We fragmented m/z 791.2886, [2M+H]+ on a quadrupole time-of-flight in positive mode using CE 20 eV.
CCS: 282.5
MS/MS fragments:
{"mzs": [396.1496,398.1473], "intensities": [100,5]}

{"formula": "C22H22ClN3O2", "rdbe": "13"}
